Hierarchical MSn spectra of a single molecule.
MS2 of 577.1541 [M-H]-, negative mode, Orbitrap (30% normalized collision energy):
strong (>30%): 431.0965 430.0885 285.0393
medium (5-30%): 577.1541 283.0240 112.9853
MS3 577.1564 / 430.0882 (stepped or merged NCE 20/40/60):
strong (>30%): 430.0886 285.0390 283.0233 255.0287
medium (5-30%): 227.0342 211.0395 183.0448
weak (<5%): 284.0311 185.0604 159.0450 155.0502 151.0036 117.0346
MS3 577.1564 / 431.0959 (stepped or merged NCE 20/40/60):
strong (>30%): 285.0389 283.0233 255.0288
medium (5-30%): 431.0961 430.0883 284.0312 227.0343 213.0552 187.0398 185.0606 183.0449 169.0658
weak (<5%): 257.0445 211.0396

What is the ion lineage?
C27H29O14-, minus C6H11O4 gives C21H18O10-
C27H29O14-, minus C6H10O4 gives C21H19O10-
From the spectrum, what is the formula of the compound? C27H30O14
Structural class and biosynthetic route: Shikimates and Phenylpropanoids / Flavonoids / Flavonols
Structural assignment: CC1OC(Oc2cc(O)c3c(=O)c(OC4OC(C)C(O)C(O)C4O)c(-c4ccc(O)cc4)oc3c2)C(O)C(O)C1O
Exam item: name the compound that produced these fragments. Kaempferitrin
In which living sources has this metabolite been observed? Arabidopsis thaliana, Chenopodiastrum murale and 35 more
